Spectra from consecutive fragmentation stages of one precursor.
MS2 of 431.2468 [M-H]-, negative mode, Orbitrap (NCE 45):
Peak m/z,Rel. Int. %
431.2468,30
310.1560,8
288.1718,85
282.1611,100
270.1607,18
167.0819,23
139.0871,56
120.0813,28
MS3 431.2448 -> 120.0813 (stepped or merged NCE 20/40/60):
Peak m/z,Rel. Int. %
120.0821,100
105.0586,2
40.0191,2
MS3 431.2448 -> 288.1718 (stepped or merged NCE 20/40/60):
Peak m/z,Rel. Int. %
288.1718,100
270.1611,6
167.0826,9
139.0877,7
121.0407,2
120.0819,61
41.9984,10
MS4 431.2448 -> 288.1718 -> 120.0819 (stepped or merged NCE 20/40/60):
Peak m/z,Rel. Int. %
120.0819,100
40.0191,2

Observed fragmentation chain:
C26H31N4O2- -(C18H21N3O2)-> C8H10N-
C26H31N4O2- -(C10H9N)-> C16H22N3O2- -(C8H12N2O2)-> C8H10N-
Q: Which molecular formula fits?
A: C26H32N4O2
Q: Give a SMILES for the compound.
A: C(=O)(CN1CCC(C(=O)NCCc2c[nH]c3ccccc23)CC1)Nc1cc(C)cc(C)c1
